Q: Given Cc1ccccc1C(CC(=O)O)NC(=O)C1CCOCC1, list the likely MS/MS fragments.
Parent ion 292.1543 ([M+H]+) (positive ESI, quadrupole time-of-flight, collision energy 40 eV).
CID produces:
67.054, 0.08 C5H7+
77.039, 0.09 C6H5+
85.065, 0.20 C5H9O+
91.054, 0.15 C7H7+
93.070, 0.65 C7H9+
113.060, 0.06 C6H9O2+
115.054, 0.04 C9H7+
117.070, 0.10 C9H9+
119.085, 0.03 C9H11+
120.082, 0.26 C8H10N+
121.065, 1.00 C8H9O+
145.065, 0.15 C10H9O+
Ion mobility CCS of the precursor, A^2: 168.1
